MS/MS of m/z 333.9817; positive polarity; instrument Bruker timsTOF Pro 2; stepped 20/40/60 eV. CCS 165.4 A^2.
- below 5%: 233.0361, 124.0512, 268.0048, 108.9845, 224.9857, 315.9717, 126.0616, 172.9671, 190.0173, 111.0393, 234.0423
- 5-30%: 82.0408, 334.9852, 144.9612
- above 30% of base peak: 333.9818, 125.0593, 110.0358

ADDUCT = [M+H]+
FORMULA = C11H9Cl2N3O3S
FRAGMENTS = 144.9612 C6H3Cl2+; 124.0512 C5H6N3O+; 110.0358 C4H4N3O+; 82.0408 C3H4N3+
SMILES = COc1cnc(NS(=O)(=O)c2cccc(Cl)c2Cl)nc1
